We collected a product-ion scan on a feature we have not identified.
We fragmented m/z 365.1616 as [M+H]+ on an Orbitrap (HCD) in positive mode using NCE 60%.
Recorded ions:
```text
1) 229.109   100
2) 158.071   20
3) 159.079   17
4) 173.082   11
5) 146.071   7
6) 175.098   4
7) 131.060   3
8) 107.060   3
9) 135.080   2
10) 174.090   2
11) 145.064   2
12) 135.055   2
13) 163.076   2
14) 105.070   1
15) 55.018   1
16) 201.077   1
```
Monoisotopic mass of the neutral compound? 364.1535. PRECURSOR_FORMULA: C20H21N4O3+. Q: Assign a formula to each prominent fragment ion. 229.109 C12H13N4O+; 159.079 C9H9N3+; 158.071 C9H8N3+. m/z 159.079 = C9H9N3+. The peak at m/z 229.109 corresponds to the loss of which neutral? C8H8O2. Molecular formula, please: C20H20N4O3. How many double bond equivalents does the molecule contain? 13. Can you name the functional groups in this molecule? amide, methoxy, benzene ring, pyridine, imidazole. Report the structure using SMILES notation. COc1ccc2c(c1)CC(C(=O)NCc1ccnc(-n3ccnc3)c1)CO2.
